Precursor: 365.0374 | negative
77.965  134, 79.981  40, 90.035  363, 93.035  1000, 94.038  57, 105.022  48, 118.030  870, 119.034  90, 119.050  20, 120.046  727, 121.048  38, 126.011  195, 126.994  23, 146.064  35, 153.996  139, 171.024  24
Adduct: [M-H]-
Formula: C16H15ClN2O4S
Fragments: 126.011 C6H5ClN-; 120.046 C7H6NO-; 118.030 C7H4NO-; 93.035 C6H5O-; 90.035 C6H4N-
Groups: amide; sulfonamide; benzene ring; aryl chloride
Smiles: NS(=O)(=O)c1ccc(C(=O)NC2CCOc3ccccc32)c(Cl)c1
Instrument: Bruker timsTOF Pro 2
Collision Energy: 60 eV
Ccs: 190.5
